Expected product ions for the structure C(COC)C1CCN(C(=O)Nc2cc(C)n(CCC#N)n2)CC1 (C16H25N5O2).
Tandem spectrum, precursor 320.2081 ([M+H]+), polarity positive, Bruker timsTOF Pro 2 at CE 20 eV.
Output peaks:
|| mz || Abundance % || ion ||
|| 95.0859 || 3 || C7H11+ ||
|| 112.1126 || 8 || C7H14N+ ||
|| 124.0509 || 7 || C5H6N3O+ ||
|| 138.0919 || 9 || C8H12NO+ ||
|| 144.1387 || 48 || C8H18NO+ ||
|| 170.1179 || 48 || C9H16NO2+ ||
|| 177.0775 || 51 || C8H9N4O+ ||
|| 320.2085 || 100 || C16H26N5O2+ ||
Ion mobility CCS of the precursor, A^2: 185.7
